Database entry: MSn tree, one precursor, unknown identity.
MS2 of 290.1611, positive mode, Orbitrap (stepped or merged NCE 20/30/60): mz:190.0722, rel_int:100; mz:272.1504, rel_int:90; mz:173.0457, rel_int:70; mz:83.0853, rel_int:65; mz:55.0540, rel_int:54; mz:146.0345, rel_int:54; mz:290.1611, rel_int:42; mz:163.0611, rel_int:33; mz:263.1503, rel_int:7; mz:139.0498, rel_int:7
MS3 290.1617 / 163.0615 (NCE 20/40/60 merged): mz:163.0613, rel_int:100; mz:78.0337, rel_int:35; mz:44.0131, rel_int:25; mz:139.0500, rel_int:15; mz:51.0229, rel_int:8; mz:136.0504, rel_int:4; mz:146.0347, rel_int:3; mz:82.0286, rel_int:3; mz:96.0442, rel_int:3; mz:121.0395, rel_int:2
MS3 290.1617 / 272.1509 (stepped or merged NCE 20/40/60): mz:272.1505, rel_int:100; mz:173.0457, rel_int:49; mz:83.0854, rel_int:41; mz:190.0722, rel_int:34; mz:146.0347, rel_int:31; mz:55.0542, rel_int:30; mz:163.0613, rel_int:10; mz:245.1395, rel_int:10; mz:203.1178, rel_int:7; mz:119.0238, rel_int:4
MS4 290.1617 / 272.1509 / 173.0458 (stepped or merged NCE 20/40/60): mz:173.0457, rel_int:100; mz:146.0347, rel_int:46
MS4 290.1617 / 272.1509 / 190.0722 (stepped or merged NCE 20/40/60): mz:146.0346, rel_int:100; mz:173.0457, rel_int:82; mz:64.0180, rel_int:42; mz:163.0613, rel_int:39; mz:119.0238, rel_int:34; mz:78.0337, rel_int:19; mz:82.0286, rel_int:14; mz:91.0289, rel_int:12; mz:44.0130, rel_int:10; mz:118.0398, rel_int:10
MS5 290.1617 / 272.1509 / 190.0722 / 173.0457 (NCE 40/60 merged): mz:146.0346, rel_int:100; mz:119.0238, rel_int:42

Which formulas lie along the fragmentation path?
C14H20N5O2+, minus H2O gives C14H18N5O+, minus C6H13N gives C8H5N4O+
C14H20N5O2+, minus H2O gives C14H18N5O+, minus C6H10 gives C8H8N5O+, minus H3N gives C8H5N4O+
Note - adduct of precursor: [M+H]+
Molecular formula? C14H19N5O2
Connectivity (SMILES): CC(C)(O)C(C)(C)NC(=O)c1ccc(-n2cncn2)nc1
Assigned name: N-(3-hydroxy-2,3-dimethylbutan-2-yl)-6-(1H-1,2,4-triazol-1-yl)pyridine-3-carboxamide
